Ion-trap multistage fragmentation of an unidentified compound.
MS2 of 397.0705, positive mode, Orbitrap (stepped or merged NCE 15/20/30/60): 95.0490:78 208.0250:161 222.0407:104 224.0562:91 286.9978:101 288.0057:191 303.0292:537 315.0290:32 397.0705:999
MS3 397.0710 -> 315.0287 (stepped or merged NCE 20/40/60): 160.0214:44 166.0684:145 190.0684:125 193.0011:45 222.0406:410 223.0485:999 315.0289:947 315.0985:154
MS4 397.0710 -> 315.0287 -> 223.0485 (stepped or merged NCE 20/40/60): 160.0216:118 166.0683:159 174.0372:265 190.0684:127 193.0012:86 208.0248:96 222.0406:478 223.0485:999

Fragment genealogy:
C17H21N2O3S3+ -(C5H6O)-> C12H15N2O2S3+ -(CH2NO2S)-> C11H13NS2+
1. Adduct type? [M+H]+
2. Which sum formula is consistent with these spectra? C17H20N2O3S3
3. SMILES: Cc1ccc(CNS(=O)(=O)c2cc(-c3nc(C(C)(C)C)cs3)cs2)o1
4. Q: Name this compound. 4-(4-tert-butyl-1,3-thiazol-2-yl)-N-[(5-methylfuran-2-yl)methyl]thiophene-2-sulfonamide
